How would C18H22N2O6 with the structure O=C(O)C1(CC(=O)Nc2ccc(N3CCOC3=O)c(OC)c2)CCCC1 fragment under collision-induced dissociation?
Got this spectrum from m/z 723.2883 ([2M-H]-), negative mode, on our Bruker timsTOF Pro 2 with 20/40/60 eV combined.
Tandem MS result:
S (above 30% of base peak): 361.141 [C18H21N2O6-]
M (5-30%): 343.130 [C18H19N2O5-] 207.078 [C10H11N2O3-] 153.056 [C8H9O3-]
W (below 5%): 317.151 [C17H21N2O4-]
CCS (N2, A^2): 258.9
